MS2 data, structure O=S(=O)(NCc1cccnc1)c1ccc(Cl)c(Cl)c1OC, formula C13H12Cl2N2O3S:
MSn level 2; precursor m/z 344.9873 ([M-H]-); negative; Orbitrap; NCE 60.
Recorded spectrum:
64.970 <100> <HO2S->
63.962 <26> <O2S->
151.990 <17>
160.956 <13> <C6H3Cl2O->
159.948 <12> <C6H2Cl2O->
175.943 <11>
